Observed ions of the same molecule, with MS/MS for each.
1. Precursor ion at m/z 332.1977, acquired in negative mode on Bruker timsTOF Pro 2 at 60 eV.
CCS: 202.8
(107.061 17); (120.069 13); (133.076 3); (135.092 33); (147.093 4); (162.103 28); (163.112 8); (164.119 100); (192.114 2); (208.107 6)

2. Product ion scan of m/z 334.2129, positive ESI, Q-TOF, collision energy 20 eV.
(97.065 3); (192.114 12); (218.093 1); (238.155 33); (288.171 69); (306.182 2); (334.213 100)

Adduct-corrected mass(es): 333.2050 from 332.1977 as [M-H]-, 333.2056 from 334.2129 as [M+H]+.
Proposed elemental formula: C18H27N3O3
Dominant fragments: from the [M+H]+ precursor, 288.171 C16H22N3O2+, 238.155 C12H20N3O2+, 192.114 C10H14N3O+, 97.065 C6H9O+
Give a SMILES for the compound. CCOC(=O)c1[nH]c(C2CCN(C(=O)C3CC3(C)C)CC2)nc1C
